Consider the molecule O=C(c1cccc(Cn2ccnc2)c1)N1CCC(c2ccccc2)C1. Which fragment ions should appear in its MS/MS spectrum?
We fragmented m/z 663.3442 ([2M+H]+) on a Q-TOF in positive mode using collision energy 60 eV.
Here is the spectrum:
strong (>30%): 332.176 [C21H22N3O+] 119.050 [C8H7O+]
medium (5-30%): 264.140 [C18H18NO+] 185.072 [C11H9N2O+] 91.055 [C7H7+]
weak (<5%): 235.111 [C17H15O+]
CCS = 257.9
